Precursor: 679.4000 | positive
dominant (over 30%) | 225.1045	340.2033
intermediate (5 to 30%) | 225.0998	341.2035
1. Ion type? [2M+H]+
2. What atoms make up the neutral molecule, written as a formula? C20H25N3O2
3. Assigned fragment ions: 340.2033 C20H26N3O2+; 225.1045 C14H13N2O+
4. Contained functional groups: alcohol, urea, benzene ring, pyridine
5. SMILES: CC(NC(=O)N(C)CC1(CO)CC1)c1ccc(-c2ccncc2)cc1
6. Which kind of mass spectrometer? Bruker timsTOF Pro 2
7. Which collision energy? 60 eV
8. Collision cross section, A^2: 269.1
